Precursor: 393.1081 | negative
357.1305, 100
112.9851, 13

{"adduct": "[M+Cl]-", "formula": "C16H26N2O3S2", "fragments": "357.1305 C16H25N2O3S2-", "smiles": "s1c(CCNC(C)=O)ccc1S(=O)(=O)NC1CCCCCCC1", "instrument": "Orbitrap ID-X", "collision_energy": "20% (normalized)"}
